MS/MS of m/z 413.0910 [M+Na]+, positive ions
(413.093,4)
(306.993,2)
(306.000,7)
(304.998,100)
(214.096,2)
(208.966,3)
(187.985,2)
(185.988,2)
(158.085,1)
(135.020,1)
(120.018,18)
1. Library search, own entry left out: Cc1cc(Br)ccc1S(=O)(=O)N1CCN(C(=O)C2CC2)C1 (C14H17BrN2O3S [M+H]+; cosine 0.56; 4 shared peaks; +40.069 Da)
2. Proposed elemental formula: C19H20Cl2N4O
3. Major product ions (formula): 304.998 C11H8Cl2N4NaO+
4. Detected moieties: amide, benzene ring, aryl chloride
5. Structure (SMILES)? Cc1nc(C(=O)N2CC(C3CC3)C2C2CC2)nn1-c1c(Cl)cccc1Cl
6. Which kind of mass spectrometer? Bruker timsTOF Pro 2
7. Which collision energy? 40 eV
8. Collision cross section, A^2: 203.9
